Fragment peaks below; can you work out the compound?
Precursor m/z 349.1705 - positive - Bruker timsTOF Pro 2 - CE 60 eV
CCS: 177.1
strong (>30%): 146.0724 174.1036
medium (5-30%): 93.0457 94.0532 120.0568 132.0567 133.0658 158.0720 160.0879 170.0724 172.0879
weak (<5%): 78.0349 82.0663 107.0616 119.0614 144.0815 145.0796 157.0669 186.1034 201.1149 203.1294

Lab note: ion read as [M+H]+, so M = 349.1705 - 1.0073 = 348.1632 Da.
53 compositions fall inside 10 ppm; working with C17H24N4O2S (+3.5 ppm; RDBE 8).
Major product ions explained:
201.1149 C11H13N4+, loss of C6H12O2S
174.1036 C10H12N3+, loss of C7H13NO2S
172.0879 C10H10N3+, loss of C7H15NO2S
170.0724 C10H8N3+, loss of C7H17NO2S
160.0879 C9H10N3+, loss of C8H15NO2S
158.0720 C9H8N3+, loss of C8H17NO2S
146.0724 C8H8N3+, loss of C9H17NO2S
132.0567 C7H6N3+, loss of C10H19NO2S
120.0568 C6H6N3+, loss of C11H19NO2S
Fragments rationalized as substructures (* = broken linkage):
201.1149 *N1CCCC(c2nnc3ccccn23)C1
132.0567 *C(*)c1nnc2ccccn12
120.0568 *c1nnc2ccccn12
Everything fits CC(C)C1(S(=O)(=O)N2CCCC(c3nnc4ccccn34)C2)CC1, a C17H24N4O2S molecule.
